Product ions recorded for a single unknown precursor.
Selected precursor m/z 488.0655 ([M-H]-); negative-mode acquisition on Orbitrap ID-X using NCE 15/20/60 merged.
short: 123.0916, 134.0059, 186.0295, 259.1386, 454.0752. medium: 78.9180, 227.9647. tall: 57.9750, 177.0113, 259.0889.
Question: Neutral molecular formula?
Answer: C22H24BrN3O3S
Question: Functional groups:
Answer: amide; methoxy; aniline nitrogen; benzene ring; aryl bromide
Question: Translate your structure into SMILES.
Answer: COc1ccc(C(=O)NC(=S)Nc2ccccc2C(=O)NC2CCCCC2)cc1Br
